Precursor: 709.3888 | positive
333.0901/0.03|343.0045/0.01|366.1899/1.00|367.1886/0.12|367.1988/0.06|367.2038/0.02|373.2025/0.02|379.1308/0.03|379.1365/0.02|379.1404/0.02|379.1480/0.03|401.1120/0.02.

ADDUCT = [2M+Na]+
FORMULA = C18H25N5O2
FRAGMENTS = 366.1899 C18H25N5NaO2+
INSTRUMENT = Bruker timsTOF Pro 2
COLLISION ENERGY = 40 eV
CCS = 261.9
